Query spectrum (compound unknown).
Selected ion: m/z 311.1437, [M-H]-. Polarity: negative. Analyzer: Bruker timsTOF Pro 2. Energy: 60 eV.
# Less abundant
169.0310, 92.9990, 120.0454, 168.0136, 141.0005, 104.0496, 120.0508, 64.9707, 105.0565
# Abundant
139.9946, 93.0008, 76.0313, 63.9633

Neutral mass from [M-H]-: 311.1437 + 1.0073 = 312.1510 Da.
Tolerance 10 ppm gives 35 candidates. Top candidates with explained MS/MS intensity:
C15H24N2O3S +0.7 ppm, 89%
C9H25N6O2PS +4.0 ppm, 77%
C8H21FN8O2S +5.6 ppm, 77%
C11H20N8OS +9.3 ppm, 79%
m/z 63.9633 fits O2S- from C15H24N2O3S but has no sub-formula in C11H20N8OS.
Top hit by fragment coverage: C15H24N2O3S [+0.7 ppm, RDBE 5]
Fragment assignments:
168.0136 C7H6NO2S-, loss of C8H17NO
139.9946 C6H4O2S-, loss of C9H19N2O
104.0496 C7H6N-, loss of C8H17NO3S
93.0008 C2H5O2S-, loss of C13H18N2O
76.0313 C6H4-, loss of C9H19N2O3S
64.9707 HO2S-, loss of C15H22N2O
63.9633 O2S-, loss of C15H23N2O
For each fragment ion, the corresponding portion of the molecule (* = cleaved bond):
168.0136 *N(C)c1ccc(S(*)(=O)=O)cc1
139.9946 *c1ccc(S(*)(=O)=O)cc1
104.0496 *c1ccc(N(*)C)cc1
93.0008 *S(=O)(=O)CC
It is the C15H24N2O3S compound drawn as CCS(=O)(=O)c1ccc(N(C)CC(=O)NC(C)(C)C)cc1.
